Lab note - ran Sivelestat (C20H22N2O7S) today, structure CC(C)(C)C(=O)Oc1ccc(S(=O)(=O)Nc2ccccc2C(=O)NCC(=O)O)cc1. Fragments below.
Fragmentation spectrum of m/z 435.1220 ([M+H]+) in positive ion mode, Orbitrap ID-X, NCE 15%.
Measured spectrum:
strong (>30%): 360.090 [C18H18NO5S+] 177.066 [C9H9N2O2+] 57.070 [C4H9+]
medium (5-30%): 276.033 [C13H10NO4S+] 435.122 [C20H23N2O7S+]
weak (<5%): 120.044 [C7H6NO+] 194.069 [C9H10N2O3+] 389.116 [C19H21N2O5S+] 417.110 [C20H21N2O6S+] 149.071 [C8H9N2O+] 378.100
